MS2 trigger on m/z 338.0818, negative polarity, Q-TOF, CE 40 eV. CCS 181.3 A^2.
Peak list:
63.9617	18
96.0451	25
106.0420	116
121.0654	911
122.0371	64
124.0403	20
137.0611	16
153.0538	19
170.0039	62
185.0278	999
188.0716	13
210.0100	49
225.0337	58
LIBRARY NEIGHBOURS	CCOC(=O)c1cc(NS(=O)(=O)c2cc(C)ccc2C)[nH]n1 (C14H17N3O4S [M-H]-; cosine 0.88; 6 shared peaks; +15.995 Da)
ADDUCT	[M-H]-
CANDIDATE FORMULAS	C14H17N3O5S (+0.5 ppm), C10H13N9O3S (+8.5 ppm), C20H10FN5 (-8.7 ppm), C14H18ClN5OS (-8.8 ppm), C7H17F4N7S2 (-9.5 ppm); 86 CHNOPSFCl formulas within 10 ppm
FORMULA	C14H17N3O5S
SMILES	CCOC(=O)c1cc(NS(=O)(=O)c2ccc(OC)cc2C)[nH]n1
